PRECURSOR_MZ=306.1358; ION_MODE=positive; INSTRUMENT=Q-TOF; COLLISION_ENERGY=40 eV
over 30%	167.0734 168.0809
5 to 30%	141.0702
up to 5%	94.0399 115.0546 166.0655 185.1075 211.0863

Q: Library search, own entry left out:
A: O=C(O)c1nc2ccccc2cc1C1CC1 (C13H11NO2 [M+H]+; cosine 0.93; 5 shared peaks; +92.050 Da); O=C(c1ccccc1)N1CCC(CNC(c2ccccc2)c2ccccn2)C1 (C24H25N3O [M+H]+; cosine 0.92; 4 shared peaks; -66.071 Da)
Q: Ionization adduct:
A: [M+H]+
Q: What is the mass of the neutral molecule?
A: 305.1277
Q: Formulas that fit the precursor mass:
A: C17H15N5O (+2.8 ppm), C13H20FNO6 (+3.5 ppm), C9H19N7O3S (+5.0 ppm), C13H21ClFN3O2 (-6.9 ppm); 28 CHNOPSFCl formulas within 10 ppm
Q: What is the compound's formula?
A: C17H15N5O
Q: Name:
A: 3-amino-N-[phenyl(pyridin-3-yl)methyl]pyrazine-2-carboxamide
Q: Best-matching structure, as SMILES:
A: Nc1nccnc1C(=O)NC(c1ccccc1)c1cccnc1
